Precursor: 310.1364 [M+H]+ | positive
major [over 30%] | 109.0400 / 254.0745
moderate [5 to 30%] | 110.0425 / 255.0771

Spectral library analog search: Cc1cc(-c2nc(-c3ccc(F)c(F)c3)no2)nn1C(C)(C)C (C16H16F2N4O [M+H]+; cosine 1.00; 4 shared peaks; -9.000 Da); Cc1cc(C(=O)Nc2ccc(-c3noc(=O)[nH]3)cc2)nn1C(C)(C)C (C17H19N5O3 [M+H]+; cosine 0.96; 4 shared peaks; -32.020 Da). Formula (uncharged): C15H17F2N3O2. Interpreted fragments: 254.0745 C11H10F2N3O2+; 109.0400 C5H5N2O+. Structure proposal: C(=O)(Nc1cc(F)c(OC(C)(C)C)c(F)c1)c1cnn(C)c1. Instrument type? Bruker timsTOF Pro 2. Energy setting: 20/40/60 eV combined. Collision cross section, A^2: 175.5.
